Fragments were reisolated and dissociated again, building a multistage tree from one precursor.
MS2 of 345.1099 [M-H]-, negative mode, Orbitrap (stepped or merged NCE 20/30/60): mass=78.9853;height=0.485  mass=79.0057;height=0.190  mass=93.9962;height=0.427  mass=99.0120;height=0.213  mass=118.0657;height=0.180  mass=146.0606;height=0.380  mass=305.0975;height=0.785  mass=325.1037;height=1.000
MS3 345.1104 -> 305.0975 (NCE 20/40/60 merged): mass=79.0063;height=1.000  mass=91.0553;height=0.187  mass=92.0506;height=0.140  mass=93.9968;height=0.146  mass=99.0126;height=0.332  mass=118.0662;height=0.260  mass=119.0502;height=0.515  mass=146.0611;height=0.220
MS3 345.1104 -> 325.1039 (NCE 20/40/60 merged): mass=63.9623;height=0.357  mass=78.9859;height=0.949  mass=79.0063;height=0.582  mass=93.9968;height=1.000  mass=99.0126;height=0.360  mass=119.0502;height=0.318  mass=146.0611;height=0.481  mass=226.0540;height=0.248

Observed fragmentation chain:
C12H20F3N2O4S- -(F2H2)-> C12H18FN2O4S-
C12H20F3N2O4S- -(FH)-> C12H19F2N2O4S-
1. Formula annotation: C12H21F3N2O4S
2. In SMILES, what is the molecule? COC1(CNC(=O)CCC(F)(F)F)CCN(S(C)(=O)=O)CC1
